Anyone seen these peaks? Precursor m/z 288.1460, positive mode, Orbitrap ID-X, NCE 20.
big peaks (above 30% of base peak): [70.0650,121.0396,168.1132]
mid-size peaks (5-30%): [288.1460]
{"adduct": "[M+H]+", "candidate_formulas": "C14H17N5O2 (+1.7 ppm), C14H25NOS2 (+3.4 ppm), C11H21ClF3N3 (+3.9 ppm), C9H18ClN9 (+4.7 ppm); 10 CHNOPSFCl formulas within 5 ppm", "formula": "C14H17N5O2", "fragments": "168.1132 C8H14N3O+; 121.0396 C6H5N2O+; 70.0650 C4H8N+", "diagnostic_ions": "70.0650 = pyrrolinium (proline/pyrrolidine immonium)", "smiles": "N1(C(=O)Nc2ccncc2)CCCC1c1noc(CC)n1"}
